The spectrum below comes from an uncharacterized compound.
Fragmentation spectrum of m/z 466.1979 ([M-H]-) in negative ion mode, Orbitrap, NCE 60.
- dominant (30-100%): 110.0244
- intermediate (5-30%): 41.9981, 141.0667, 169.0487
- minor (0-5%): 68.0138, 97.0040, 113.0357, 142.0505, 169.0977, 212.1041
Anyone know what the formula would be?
C22H30FN3O7
Structural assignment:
COC(=O)CC(NC(=O)C(C)NC(=O)C(NC(=O)OCc1ccccc1)C(C)C)C(=O)CF
